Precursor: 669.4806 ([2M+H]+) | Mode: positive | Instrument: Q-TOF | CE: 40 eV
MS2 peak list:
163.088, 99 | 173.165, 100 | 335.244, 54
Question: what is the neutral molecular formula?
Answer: C18H30N4O2
Question: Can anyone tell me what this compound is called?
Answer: 4-(2-hydroxy-2-methylpropyl)-3-methyl-N-(2,4,6-trimethylpyridin-3-yl)piperazine-1-carboxamide
Question: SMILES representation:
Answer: Cc1cc(C)c(NC(=O)N2CCN(CC(C)(C)O)C(C)C2)c(C)n1
